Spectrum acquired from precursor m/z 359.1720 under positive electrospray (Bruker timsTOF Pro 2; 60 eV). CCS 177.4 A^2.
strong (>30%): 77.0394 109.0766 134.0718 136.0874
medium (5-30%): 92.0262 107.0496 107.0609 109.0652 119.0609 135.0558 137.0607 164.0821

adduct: [M+H]+
formula: C18H22N4O4
smiles: COc1ccc(OCCC(=O)N2CCc3c(cnn3C)C2C(N)=O)cc1
